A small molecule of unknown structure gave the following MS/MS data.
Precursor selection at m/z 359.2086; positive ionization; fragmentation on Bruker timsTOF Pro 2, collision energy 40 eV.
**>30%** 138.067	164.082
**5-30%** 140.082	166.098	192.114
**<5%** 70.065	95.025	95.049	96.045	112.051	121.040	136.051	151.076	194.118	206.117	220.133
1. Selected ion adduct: [M+H]+
2. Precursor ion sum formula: C19H27N4O3+
3. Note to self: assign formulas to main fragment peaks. 166.098 C8H12N3O+; 164.082 C8H10N3O+; 138.067 C6H8N3O+
4. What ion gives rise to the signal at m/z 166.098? C8H12N3O+
5. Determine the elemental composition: C19H26N4O3
6. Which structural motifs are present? methoxy; tertiary amine; aniline nitrogen; benzene ring; piperazine; pyrimidine
7. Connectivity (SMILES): CCOc1ccnc(N2CCN(CCOc3ccccc3OC)CC2)n1
